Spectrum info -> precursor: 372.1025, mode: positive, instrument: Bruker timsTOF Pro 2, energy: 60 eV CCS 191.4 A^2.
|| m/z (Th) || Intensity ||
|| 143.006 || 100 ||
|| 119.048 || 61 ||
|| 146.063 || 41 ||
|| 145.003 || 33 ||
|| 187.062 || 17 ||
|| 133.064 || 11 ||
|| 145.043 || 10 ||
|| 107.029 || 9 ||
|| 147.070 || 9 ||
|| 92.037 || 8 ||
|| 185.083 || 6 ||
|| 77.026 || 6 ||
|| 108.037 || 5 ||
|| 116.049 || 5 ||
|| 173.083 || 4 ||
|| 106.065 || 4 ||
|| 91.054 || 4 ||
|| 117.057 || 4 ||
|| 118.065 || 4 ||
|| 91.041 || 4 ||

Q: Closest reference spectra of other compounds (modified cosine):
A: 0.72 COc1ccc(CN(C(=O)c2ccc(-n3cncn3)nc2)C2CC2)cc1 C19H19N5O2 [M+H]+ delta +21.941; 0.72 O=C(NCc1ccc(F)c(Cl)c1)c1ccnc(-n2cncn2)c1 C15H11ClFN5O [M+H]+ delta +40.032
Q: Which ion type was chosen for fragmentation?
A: [M+H]+
Q: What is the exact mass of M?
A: 371.0949
Q: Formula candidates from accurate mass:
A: C18H15ClFN5O (+0.8 ppm), C12H22ClF4NO3S (+1.9 ppm), C19H10FN7O (+5.8 ppm), C8H18ClF4N7OS (+9.2 ppm); 125 CHNOPSFCl formulas within 10 ppm
Q: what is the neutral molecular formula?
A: C18H15ClFN5O
Q: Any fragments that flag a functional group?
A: 91.054 = benzyl/tropylium
Q: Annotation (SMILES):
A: O=C(c1ccnc(-n2cncn2)c1)N(Cc1c(F)cccc1Cl)C1CC1
